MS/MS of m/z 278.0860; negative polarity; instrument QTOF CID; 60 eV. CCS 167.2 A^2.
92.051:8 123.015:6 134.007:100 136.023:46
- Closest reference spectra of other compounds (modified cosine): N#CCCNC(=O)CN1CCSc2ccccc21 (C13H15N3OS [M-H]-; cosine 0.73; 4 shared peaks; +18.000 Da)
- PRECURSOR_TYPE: [M-H]-
- Suggest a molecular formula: C14H17NO3S
- Notes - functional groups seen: carboxylic acid; amide; thioether; benzene ring
- Enter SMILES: CC1CCN(C(=O)CCC(=O)O)c2ccccc2S1
- What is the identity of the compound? 4-(2-methyl-2,3,4,5-tetrahydro-1,5-benzothiazepin-5-yl)-4-oxobutanoic acid
